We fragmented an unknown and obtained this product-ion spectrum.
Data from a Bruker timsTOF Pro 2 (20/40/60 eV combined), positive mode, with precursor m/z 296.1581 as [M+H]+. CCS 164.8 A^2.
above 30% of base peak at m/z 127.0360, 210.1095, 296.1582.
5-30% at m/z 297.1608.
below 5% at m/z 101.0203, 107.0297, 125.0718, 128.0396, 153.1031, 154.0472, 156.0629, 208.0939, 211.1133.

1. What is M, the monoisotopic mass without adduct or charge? 295.1496
2. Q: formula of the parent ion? C15H20F2N3O+
3. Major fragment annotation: 210.1095 C12H14F2N+, 127.0360 C7H5F2+, 125.0718 C6H9N2O+
4. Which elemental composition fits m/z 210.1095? C12H14F2N+
5. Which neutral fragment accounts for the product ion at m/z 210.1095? C3H6N2O
6. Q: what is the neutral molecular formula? C15H19F2N3O
7. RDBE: 7
8. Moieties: tertiary amine, urea, benzene ring, piperidine, aryl fluoride
9. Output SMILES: O=C1NCCN1C1CCN(Cc2cc(F)cc(F)c2)CC1
